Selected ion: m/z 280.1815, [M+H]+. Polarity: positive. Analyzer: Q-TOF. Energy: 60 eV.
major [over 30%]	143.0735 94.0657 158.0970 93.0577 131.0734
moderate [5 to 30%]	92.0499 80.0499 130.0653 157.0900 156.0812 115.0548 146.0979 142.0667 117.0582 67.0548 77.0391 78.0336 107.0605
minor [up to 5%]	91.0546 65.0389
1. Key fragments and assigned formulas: 158.0970 C11H12N+; 143.0735 C10H9N+; 131.0734 C9H9N+; 130.0653 C9H8N+; 94.0657 C6H8N+; 93.0577 C6H7N+; 92.0499 C6H6N+; 80.0499 C5H6N+
2. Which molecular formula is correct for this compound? C18H21N3
3. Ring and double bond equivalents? 10
4. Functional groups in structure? tertiary amine, benzene ring, pyridine, indole
5. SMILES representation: Cc1ccc2[nH]c(CN(C)Cc3cccnc3)cc2c1C
6. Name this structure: [(4,5-dimethyl-1H-indol-2-yl)methyl](methyl)[(pyridin-3-yl)methyl]amine
